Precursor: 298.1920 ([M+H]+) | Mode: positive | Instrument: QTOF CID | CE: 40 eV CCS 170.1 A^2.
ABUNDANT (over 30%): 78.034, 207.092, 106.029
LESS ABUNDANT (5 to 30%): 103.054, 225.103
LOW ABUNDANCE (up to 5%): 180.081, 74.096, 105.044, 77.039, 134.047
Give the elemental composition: C18H23N3O. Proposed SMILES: CCN(CC)C(CNC(=O)c1ccccn1)c1ccccc1.
